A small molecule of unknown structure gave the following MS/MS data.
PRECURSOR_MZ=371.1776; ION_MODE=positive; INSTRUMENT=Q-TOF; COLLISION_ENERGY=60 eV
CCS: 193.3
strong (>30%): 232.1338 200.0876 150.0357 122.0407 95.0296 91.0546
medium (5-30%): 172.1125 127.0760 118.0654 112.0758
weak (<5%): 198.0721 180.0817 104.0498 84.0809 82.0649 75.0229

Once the [M+H]+ adduct is accounted for, M = 371.1776 - 1.0073 = 370.1703 Da.
With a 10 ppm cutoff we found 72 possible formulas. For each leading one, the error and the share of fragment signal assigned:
C18H24F2N2O4 -0.2 ppm, 81%
C14H23FN8OS +1.0 ppm, 82%
C21H23FN2O3 +2.8 ppm, 96%
C19H20F2N6 -3.9 ppm, 70%
C16H24ClFN6O +5.2 ppm, 81%
Best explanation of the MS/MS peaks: C21H23FN2O3 (+2.8 ppm, RDBE 11).
Subformula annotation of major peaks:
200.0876 C13H11FN+, loss of C8H13NO3
150.0357 C8H5FNO+, loss of C13H19NO2
122.0407 C7H5FN+, loss of C14H19NO3
118.0654 C8H8N+, loss of C13H16FNO3
112.0758 C6H10NO+, loss of C15H14FNO2
95.0296 C6H4F+, loss of C15H20N2O3
91.0546 C7H7+, loss of C14H17FN2O3; benzyl/tropylium
Candidate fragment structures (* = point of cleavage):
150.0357 *C(*)C(=O)Nc1ccc(F)cc1
112.0758 *C(=O)C1CCN(*)CC1
95.0296 *c1ccc(F)cc1
91.0546 *C(*)c1ccccc1
Identification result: methyl 1-{[(4-fluorophenyl)carbamoyl](phenyl)methyl}piperidine-4-carboxylate (C21H23FN2O3) with SMILES COC(=O)C1CCN(C(C(=O)Nc2ccc(F)cc2)c2ccccc2)CC1.
